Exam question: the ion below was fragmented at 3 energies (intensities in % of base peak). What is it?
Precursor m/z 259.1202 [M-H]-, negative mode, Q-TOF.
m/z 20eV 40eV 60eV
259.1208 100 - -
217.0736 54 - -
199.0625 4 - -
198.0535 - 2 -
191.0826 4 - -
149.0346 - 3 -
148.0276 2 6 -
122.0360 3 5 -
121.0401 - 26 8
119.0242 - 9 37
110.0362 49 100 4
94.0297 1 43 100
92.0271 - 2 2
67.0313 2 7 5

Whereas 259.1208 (C13H15N4O2-) is the most intense fragment under gentle conditions, 94.0297 (C5H4NO-) prevails under harsh ones.
- Peak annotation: 217.0736 C10H9N4O2-; 121.0401 C6H5N2O-; 119.0242 C6H3N2O-; 110.0362 C4H4N3O-; 94.0297 C5H4NO-
- Empirical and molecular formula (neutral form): C13H16N4O2
- Top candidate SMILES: CC(C)Oc1ncccc1CNC(=O)c1cc[nH]n1
